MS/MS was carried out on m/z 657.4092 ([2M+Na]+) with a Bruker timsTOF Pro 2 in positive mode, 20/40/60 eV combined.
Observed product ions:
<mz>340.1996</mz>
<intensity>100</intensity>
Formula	C18H27N3O2
